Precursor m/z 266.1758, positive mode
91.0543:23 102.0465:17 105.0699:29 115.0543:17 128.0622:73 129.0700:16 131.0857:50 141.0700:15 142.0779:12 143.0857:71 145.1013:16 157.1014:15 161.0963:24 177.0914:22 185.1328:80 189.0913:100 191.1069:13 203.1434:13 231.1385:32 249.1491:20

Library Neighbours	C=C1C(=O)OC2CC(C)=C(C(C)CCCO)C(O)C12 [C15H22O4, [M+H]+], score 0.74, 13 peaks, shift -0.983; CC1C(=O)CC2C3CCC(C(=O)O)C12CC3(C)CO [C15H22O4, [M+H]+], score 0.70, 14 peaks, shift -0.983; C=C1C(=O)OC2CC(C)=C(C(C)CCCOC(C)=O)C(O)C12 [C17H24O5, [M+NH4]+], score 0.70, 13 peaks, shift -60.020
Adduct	[M+NH4]+
Formula	C15H20O3
Fragments	231.1385 C15H19O2+, 189.0913 C12H13O2+, 185.1328 C14H17+, 161.0963 C11H13O+, 143.0857 C11H11+, 131.0857 C10H11+, 128.0622 C10H8+, 105.0699 C8H9+
Class	Terpene lactones
Groups	lactone; epoxide
Smiles	C=C1C(=O)OC23C1CCC(C)C2CCC1(C)OC13
Name	Arteannuin B
Reported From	Artemisia annua, Artemisia carvifolia, Artemisia apiacea
Instrument	Orbitrap ID-X, MSn scans merged into one pseudo-MS2
Collision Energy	merged NCE 15/20/40/60
